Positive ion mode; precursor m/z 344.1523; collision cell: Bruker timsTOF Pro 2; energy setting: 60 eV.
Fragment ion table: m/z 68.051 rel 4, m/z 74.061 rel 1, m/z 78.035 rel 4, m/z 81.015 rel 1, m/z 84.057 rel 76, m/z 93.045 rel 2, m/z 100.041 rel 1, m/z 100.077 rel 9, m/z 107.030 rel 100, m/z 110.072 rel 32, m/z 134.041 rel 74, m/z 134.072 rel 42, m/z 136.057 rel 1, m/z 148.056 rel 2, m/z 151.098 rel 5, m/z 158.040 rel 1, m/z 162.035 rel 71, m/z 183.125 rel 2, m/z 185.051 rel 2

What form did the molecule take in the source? [M+H]+. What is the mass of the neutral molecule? 343.1445. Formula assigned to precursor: C17H19FN5O2+. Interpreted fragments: 162.035 C9H5FNO+, 151.098 C7H11N4+, 134.041 C8H5FN+, 100.077 C5H10NO+, 84.057 C3H6N3+, 68.051 C4H6N+. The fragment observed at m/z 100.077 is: C5H10NO+. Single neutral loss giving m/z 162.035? C8H14N4O. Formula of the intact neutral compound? C17H18FN5O2. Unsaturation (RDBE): 11. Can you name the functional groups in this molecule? amide; methoxy; benzene ring; indole; pyrrolidine; aryl fluoride. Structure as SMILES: COC1CC(c2nc(C)n[nH]2)N(C(=O)c2cc3cc(F)ccc3[nH]2)C1.
